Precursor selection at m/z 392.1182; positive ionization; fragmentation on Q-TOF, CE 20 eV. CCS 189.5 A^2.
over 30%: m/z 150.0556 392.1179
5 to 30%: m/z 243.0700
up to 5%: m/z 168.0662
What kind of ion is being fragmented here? [M+H]+. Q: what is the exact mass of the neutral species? 391.1099. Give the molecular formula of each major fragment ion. 243.0700 C11H13ClFN2O+. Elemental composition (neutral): C19H19ClFN3O3. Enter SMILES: N1(C(=O)c2c(F)cccc2Cl)CCN(C(=O)c2cc(CC)c[nH]c2=O)CC1.
